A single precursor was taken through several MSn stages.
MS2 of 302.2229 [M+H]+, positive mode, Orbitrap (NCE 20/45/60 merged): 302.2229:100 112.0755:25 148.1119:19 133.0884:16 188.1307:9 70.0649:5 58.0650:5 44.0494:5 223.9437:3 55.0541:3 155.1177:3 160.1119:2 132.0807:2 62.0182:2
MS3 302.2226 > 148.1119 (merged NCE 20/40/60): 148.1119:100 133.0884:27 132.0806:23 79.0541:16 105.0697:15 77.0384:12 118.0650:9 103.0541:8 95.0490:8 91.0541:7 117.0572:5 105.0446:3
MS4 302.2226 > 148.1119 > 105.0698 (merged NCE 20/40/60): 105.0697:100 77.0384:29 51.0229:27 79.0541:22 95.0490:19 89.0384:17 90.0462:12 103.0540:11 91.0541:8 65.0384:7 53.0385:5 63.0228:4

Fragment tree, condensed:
C18H28N3O+ -(C8H14N2O)-> C10H14N+ -(C2H5N)-> C8H9+
formula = C18H27N3O
smiles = Cc1cccc(N2CCN(CC3CC(=O)N(C)C3)CC2)c1C
